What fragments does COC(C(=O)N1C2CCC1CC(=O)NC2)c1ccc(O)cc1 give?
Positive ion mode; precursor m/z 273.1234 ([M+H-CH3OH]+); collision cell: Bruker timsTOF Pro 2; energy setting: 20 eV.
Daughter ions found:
203.1191,100 273.1244,37 231.1137,37 139.0876,29 107.0502,19 97.0771,11 122.0605,10 136.0766,5 245.1308,4 80.0502,4 151.0867,2
